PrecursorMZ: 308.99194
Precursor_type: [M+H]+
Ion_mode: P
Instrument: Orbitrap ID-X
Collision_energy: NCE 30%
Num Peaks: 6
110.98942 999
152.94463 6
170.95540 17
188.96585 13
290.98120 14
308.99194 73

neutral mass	307.9845
formula	C13H9ClN2OS2
fragments	110.98942 C5H3OS+
smiles	Cc1cc(Cl)cc2sc(NC(=O)c3cccs3)nc12
